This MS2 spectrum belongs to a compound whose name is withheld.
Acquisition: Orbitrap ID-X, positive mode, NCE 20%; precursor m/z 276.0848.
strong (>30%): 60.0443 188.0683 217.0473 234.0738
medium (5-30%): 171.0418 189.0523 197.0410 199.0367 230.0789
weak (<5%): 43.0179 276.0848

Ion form [M+H]+; neutral M computed as 276.0848 - 1.0073 = 275.0775.
15 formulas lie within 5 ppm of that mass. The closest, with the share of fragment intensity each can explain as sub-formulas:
C7H18FN3O3S2 +0.6 ppm, 74%
C8H18ClNO7 +1.3 ppm, 45%
C7H18NO8P +1.9 ppm, 98%
C12H12F3NO3 +2.2 ppm, 100%
C10H9N7O3 +3.0 ppm, 98%
Of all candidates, C12H12F3NO3 explains the product ions best (+2.2 ppm, RDBE 6).
Top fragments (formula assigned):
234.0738 C10H11F3NO2+, loss of ketene (C2H2O)
230.0789 C11H11F3NO+, loss of formic acid (or H2O + CO) (CH2O2)
217.0473 C10H8F3O2+, loss of C2H5NO
199.0367 C10H6F3O+, loss of C2H7NO2
188.0683 C9H9F3N+, loss of C3H4O3
171.0418 C9H6F3+, loss of C3H7NO3
60.0443 C2H6NO+, loss of C10H7F3O2
Result: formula C12H12F3NO3, SMILES CC(=O)NC(C)(C(=O)O)c1cccc(C(F)(F)F)c1
